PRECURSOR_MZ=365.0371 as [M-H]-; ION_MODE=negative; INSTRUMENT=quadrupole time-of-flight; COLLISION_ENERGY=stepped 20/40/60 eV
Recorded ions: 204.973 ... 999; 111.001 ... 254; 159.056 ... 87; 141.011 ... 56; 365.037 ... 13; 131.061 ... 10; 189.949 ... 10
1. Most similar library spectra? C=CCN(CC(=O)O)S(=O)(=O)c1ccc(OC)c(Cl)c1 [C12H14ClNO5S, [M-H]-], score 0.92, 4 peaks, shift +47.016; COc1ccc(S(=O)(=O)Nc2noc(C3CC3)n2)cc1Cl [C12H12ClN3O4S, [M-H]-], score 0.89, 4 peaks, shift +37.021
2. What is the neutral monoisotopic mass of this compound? 366.0441
3. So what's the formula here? C16H15ClN2O4S
4. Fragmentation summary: 204.973 C7H6ClO3S-; 159.056 C9H7N2O-; 141.011 C7H6ClO-; 111.001 C6H4Cl-
5. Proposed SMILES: COc1ccc(S(=O)(=O)N2c3ccccc3NC(=O)C2C)cc1Cl
